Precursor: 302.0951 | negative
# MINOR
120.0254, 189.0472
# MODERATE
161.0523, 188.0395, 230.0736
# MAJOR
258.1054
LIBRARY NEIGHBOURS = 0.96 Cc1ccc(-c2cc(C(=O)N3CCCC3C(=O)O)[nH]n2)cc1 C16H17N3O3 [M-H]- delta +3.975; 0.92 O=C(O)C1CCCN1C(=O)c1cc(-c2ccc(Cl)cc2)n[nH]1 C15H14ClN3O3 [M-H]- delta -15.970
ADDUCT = [M-H]-
FORMULA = C15H14FN3O3
FRAGMENTS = 258.1054 C14H13FN3O-; 230.0736 C12H9FN3O-; 188.0395 C10H5FN2O-; 161.0523 C9H6FN2-
SMILES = O=C(O)C1CCCN1C(=O)c1cc(-c2ccc(F)cc2)[nH]n1
INSTRUMENT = Bruker timsTOF Pro 2
COLLISION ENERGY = 40 eV
CCS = 170.2
